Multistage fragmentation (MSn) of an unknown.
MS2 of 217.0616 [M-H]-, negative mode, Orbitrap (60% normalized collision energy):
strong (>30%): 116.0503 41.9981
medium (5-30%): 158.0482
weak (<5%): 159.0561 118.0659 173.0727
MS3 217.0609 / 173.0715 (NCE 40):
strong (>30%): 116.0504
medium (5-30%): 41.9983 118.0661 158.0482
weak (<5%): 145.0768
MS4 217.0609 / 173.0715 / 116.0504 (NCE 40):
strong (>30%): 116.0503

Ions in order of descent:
C11H9N2O3-, minus CO2 gives C10H9N2O-, minus C2H3NO gives C8H6N-
1. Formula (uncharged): C11H10N2O3
2. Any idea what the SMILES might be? c1nc2c(C)cccc2c(=O)n1CC(=O)O
